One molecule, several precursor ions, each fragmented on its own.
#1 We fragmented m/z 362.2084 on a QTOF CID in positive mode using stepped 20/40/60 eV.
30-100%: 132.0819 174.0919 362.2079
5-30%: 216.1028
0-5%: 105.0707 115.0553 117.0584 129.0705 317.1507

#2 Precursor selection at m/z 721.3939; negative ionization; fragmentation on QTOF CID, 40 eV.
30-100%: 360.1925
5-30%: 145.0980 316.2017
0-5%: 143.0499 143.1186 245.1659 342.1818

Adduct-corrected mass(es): 361.2011 from 362.2084 as [M+H]+; 361.2006 from 721.3939 as [2M-H]-.
formula	C19H27N3O4
fragments	from the [M+H]+ precursor, 317.1507 C17H21N2O4+; 216.1028 C13H14NO2+; 174.0919 C11H12NO+; 132.0819 C9H10N+
smiles	CC(=O)N1CCc2ccccc2C1CC(=O)N(CCN(C)C)CC(=O)O
